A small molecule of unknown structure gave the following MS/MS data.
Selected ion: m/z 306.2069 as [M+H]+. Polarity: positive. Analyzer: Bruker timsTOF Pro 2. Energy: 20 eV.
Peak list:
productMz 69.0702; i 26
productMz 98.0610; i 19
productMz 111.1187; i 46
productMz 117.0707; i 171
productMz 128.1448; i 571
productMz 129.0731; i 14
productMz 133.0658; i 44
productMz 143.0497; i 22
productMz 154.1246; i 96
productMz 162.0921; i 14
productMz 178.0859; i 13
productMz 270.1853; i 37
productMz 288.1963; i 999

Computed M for [M+H]+: 306.2069 - 1.0073 = 305.1996
Mass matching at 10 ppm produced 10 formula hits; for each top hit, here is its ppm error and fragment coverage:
C18H27NO3 +1.7 ppm, 96%
C15H28FNO4 -2.0 ppm, 87%
C12H28N5O2P +5.1 ppm, 87%
We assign C18H27NO3, which fits the MS/MS peaks best (+1.7 ppm; RDBE = 6).
Formulas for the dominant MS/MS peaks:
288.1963 C18H26NO2+, loss of water (H2O)
154.1246 C9H16NO+, loss of C9H12O2
128.1448 C8H18N+, loss of C10H10O3
117.0707 C9H9+, loss of C9H19NO3
111.1187 C8H15+, loss of C10H13NO3
Fragment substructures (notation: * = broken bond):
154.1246 *C(=O)NCC(*)(C)CCC(C)C
128.1448 *NCC(*)(C)CCC(C)C
117.0707 *C1(*)Cc2ccccc2C1
111.1187 *CC(*)(C)CCC(C)C
What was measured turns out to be CC(C)CCC(C)(O)CNC(=O)C1(O)Cc2ccccc2C1, i.e. C18H27NO3.
